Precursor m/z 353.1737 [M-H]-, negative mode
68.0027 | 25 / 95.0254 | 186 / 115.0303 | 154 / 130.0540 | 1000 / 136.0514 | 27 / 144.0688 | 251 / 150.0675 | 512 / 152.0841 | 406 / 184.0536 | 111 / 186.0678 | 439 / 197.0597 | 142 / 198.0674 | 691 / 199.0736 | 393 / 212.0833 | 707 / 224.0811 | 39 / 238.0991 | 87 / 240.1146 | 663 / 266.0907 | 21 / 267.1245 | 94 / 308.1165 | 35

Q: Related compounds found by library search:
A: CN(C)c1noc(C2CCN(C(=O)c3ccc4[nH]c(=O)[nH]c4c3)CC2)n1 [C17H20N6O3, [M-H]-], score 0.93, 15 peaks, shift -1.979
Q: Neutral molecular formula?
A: C18H22N6O2
Q: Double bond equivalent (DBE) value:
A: 11
Q: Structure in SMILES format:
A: Cc1nc2cc(C(=O)N3CCC(c4nc(N(C)C)no4)CC3)ccc2[nH]1
Q: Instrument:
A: Bruker timsTOF Pro 2
Q: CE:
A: 60 eV
Q: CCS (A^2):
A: 199.1
